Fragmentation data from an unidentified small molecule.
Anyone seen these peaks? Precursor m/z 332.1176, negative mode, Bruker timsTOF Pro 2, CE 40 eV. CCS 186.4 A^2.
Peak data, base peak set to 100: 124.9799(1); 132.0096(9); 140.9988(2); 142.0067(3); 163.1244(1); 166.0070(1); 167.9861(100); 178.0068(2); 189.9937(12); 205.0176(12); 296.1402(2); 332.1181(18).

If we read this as [M-H]-, the neutral should be 332.1176 + 1.0073 = 333.1249 Da.
Of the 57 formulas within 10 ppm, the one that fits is C17H20ClN3O2 (+1.4 ppm, RDBE 9).
Major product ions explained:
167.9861 C7H3ClNO2-, loss of C10H16N2
132.0096 C7H2NO2-, loss of C10H17ClN2
Parts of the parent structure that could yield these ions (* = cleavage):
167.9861 *C(=O)Nc1ccc(Cl)cc1O
132.0096 *C(=O)Nc1ccc(*)cc1O
Match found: C17H20ClN3O2 / Cn1cc(C(=O)Nc2ccc(Cl)cc2O)c(C2CCCCC2)n1
